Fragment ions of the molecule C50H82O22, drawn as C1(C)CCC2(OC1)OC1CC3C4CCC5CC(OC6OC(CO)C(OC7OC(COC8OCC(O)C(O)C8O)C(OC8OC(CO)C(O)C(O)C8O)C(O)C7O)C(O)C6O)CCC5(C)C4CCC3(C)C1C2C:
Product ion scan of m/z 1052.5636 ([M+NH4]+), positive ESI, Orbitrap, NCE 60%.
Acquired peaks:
high, above 30% of base peak: m/z 85.0281,97.0282,255.2113
mid, 5-30%: m/z 69.0333,73.0281,127.0387,147.1170,173.1325
